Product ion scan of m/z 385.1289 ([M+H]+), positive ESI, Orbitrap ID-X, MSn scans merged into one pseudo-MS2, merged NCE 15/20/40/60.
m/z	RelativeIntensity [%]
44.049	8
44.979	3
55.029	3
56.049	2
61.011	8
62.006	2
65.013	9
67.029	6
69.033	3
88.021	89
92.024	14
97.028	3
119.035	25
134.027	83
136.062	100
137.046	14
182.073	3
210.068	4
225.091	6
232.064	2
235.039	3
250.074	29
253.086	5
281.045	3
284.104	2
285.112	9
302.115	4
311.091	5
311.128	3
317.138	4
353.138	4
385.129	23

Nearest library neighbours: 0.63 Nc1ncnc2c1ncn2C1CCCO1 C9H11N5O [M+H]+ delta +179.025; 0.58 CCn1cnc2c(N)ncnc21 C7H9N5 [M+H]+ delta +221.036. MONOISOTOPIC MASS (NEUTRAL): 384.1216. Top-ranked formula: C14H20N6O5S. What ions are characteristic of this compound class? 136.062 = protonated adenine. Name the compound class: Nucleosides, nucleotides, and analogues > 5-deoxyribonucleosides > 5-deoxy-5-thionucleosides. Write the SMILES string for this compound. O=C(O)C(N)CCSCC1OC(n2cnc3c(N)ncnc32)C(O)C1O. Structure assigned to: S-adenosylhomocysteine.
